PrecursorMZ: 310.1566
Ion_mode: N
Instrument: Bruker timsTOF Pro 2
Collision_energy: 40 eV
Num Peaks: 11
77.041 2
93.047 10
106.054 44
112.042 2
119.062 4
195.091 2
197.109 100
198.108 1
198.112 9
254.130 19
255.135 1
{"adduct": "[M-H]-", "formula": "C18H21N3O2", "precursor_ion": "C18H20N3O2-", "fragments": "254.130 C15H16N3O-; 197.109 C13H13N2-; 119.062 C7H7N2-; 106.054 C6H6N2-; 93.047 C5H5N2-", "rdbe": "10", "smiles": "CCC(=O)NCC(=O)Nc1cc(CCc2ccccc2)ccn1"}
